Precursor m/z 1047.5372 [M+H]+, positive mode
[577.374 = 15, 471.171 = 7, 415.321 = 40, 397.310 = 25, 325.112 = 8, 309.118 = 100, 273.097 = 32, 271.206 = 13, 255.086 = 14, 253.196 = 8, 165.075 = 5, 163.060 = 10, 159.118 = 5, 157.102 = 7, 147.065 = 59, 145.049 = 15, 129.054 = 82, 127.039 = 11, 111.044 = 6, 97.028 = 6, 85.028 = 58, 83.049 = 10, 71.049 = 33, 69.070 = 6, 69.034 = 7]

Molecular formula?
C51H82O22
Biosynthetic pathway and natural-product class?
Terpenoids > Steroids > Spirostane steroids
Substructures:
alcohol, glycoside, steroid-type tetracycle
Connectivity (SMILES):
CC1CCC2(OC1)OC1CC3C4CC=C5CC(OC6OC(CO)C(OC7OC(CO)C(O)C(OC8OC(CO)C(O)C(O)C8O)C7O)C(O)C6OC6OC(C)C(O)C(O)C6O)CCC5(C)C4CCC3(C)C1C2C
So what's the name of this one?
Zingiberen newsaponin
Reported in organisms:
Balanites aegyptiaca, Dioscorea zingiberensis, Dioscorea villosa, among others
Which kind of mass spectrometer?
Orbitrap ID-X
CE:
NCE 15/20/60 merged
